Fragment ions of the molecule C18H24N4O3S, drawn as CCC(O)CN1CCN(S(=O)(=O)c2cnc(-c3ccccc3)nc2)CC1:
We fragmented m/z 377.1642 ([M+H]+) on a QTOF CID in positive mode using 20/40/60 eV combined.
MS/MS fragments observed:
97.077,8 <C5H9N2+>
98.098,8 <C6H12N+>
99.093,19 <C5H11N2+>
125.108,4 <C7H13N2+>
137.108,3 <C8H13N2+>
140.130,3 <C8H16N2+>
155.119,7 <C8H15N2O+>
223.054,33
257.097,2
317.107,6 <C15H17N4O2S+>
359.154,16 <C18H23N4O2S+>
377.165,100 <C18H25N4O3S+>
Ion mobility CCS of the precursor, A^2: 197.9
